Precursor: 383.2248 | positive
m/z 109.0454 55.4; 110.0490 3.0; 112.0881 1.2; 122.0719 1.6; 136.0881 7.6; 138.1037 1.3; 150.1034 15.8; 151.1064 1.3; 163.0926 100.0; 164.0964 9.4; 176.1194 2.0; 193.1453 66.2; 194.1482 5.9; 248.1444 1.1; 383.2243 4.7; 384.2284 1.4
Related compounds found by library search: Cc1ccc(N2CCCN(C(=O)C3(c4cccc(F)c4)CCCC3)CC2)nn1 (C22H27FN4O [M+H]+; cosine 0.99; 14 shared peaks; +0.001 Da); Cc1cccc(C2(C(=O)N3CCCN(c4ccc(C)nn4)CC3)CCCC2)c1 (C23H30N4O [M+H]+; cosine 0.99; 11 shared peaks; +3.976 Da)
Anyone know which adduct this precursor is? [M+H]+
Neutral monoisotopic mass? 382.2169
Based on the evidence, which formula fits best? C22H27FN4O
Give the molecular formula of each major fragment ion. 193.1453 C10H17N4+, 163.0926 C11H12F+, 109.0454 C7H6F+
Proposed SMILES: Cc1ccc(N2CCCN(C(=O)C3(c4ccc(F)cc4)CCCC3)CC2)nn1
Which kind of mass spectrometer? Bruker timsTOF Pro 2
Energy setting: 40 eV
CCS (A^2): 183.2
